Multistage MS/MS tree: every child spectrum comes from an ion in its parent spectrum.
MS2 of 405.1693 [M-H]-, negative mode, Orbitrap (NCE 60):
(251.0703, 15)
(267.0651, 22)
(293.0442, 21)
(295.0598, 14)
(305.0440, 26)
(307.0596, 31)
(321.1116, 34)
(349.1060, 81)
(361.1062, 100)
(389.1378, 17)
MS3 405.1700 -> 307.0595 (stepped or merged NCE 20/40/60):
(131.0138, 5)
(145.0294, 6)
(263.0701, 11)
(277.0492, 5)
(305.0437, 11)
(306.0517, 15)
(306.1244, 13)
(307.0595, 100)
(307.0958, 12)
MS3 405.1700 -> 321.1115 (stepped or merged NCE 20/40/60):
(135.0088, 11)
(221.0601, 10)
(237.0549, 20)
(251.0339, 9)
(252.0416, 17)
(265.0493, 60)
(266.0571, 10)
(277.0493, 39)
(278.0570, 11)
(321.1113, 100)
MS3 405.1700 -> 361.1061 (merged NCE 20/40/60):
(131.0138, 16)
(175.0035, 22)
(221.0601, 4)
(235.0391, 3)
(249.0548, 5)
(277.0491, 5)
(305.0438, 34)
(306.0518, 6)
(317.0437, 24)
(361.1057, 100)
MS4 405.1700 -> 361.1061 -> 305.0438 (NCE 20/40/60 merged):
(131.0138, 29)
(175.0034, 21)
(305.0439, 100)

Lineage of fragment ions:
C25H25O5- -(C5H8O)-> C20H17O4-
C25H25O5- -(C3H8)-> C22H17O5- -(C4H8)-> C18H9O5-
1. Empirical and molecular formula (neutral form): C25H26O5
2. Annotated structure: CC(C)=CCc1cc(-c2coc3c(CC=C(C)C)c(O)cc(O)c3c2=O)ccc1O
3. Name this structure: isolupalbigenin
4. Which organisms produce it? Lupinus luteus, Ulex parviflorus, Ulex airensis and 2 more
